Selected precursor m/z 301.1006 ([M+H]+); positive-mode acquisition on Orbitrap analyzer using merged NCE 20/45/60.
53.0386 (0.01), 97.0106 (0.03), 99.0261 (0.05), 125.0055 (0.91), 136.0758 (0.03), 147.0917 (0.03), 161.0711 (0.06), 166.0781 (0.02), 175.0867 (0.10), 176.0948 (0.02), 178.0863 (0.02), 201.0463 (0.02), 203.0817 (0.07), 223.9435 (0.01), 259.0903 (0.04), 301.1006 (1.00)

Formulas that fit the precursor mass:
C7H18FN6O2PS (-0.1 ppm), C16H16N2O2S (+0.2 ppm), C11H19F2O5P (-1.6 ppm), C9H16N8S2 (-2.0 ppm), C13H17FN2O3S (-3.6 ppm); 22 CHNOPSFCl formulas within 5 ppm
Which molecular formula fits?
C16H16N2O2S
Deduce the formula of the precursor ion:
C16H17N2O2S+
Which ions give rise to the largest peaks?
203.0817 C11H11N2O2+; 175.0867 C10H11N2O+; 161.0711 C9H9N2O+; 125.0055 C6H5OS+; 99.0261 C5H7S+
Structure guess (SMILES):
Cc1ccsc1C(=O)Nc1ccc2c(c1)CCC(=O)N2C
